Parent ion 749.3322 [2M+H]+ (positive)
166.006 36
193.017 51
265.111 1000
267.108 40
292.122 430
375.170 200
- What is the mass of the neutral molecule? 374.1622
- Elemental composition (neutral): C18H23ClN6O
- How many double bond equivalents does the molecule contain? 10
- Output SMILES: CC1CCCCN1C(=O)c1ccc(NCc2nnnn2C2CC2)cc1Cl
- Instrument: Bruker timsTOF Pro 2
- CE: 60 eV
- CCS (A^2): 268.2
